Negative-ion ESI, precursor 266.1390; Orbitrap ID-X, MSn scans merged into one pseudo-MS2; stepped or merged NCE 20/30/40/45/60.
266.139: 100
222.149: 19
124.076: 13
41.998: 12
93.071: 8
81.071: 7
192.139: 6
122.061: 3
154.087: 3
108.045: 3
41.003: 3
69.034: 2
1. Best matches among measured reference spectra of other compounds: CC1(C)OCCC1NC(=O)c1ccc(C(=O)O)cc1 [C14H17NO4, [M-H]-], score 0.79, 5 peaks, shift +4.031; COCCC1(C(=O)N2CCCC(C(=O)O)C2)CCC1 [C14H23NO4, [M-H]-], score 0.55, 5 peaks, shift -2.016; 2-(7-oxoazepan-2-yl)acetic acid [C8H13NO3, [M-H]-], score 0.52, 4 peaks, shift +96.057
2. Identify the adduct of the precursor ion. [M-H]-
3. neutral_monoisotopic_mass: 267.1471
4. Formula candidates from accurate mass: C8H22N5O3P (+0.9 ppm), C7H18FN7O3 (+2.8 ppm), C14H21NO4 (-2.9 ppm); 6 CHNOPSFCl formulas within 5 ppm
5. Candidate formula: C14H21NO4
6. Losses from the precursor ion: CO2 (carbon dioxide) to 222.149
7. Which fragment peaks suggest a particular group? 41.998 = cyanate
8. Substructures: carboxylic acid; amide; piperidine
9. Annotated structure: O=C(O)C1CCCN(C(=O)C2CC23CCOCC3)C1
